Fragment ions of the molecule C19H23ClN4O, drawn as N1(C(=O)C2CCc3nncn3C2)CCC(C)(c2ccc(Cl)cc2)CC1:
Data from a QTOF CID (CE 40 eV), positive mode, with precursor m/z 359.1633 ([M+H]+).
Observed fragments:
ms2 = [
    (96.056, 3),
    (122.071, 9),
    (125.016, 16),
    (150.067, 7),
    (151.032, 13),
    (165.048, 3),
    (193.078, 2),
    (194.074, 4),
    (210.106, 18),
    (222.105, 100),
    (236.084, 4),
    (264.116, 13),
    (359.164, 63)
]
CCS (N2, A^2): 185.2
